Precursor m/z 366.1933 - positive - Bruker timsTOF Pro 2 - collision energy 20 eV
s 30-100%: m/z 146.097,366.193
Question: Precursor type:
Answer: [M+H]+
Question: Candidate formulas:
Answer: C17H24FN5O3 (-0.8 ppm), C13H28F4N3O2P (+1.4 ppm), C20H23N5O2 (+2.3 ppm), C12H27N7O4S (+4.1 ppm); 40 CHNOPSFCl formulas within 10 ppm
Question: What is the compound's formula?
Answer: C20H23N5O2
Question: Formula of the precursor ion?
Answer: C20H24N5O2+
Question: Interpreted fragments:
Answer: 146.097 C10H12N+
Question: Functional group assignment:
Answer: amide, aniline nitrogen, nitrile, benzene ring, piperazine
Question: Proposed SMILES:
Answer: C1CN(C(=O)CN2CCCc3ccccc32)CCN1c1oc(C)nc1C#N
Question: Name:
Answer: 2-methyl-5-{4-[2-(1,2,3,4-tetrahydroquinolin-1-yl)acetyl]piperazin-1-yl}-1,3-oxazole-4-carbonitrile
